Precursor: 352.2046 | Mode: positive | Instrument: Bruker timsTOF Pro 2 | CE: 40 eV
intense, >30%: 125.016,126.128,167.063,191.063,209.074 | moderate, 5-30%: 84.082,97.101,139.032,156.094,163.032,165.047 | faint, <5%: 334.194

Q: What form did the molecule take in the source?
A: [M+H]+
Q: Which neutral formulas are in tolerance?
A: C18H29N3O2S (-2.1 ppm), C20H30ClNO2 (+2.3 ppm), C14H25N9S (+5.6 ppm), C15H28ClF2N5 (-8.0 ppm), C10H25F4N7O2 (-9.3 ppm); 34 CHNOPSFCl formulas within 10 ppm
Q: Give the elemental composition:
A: C20H30ClNO2
Q: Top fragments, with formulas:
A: 209.074 C12H14ClO+, 191.063 C12H12Cl+, 167.063 C10H12Cl+, 126.128 C8H16N+, 125.016 C7H6Cl+
Q: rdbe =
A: 6
Q: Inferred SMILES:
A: CCCC1(O)CCN(C(=O)CC(C)(C)Cc2ccc(Cl)cc2)CC1
